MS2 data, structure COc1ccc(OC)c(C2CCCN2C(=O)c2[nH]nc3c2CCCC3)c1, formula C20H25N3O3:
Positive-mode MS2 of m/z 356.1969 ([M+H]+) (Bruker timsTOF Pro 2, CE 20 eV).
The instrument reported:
356.1968:100 218.1292:82 191.1073:63 149.0713:44 178.0983:11
Collision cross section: 188.2
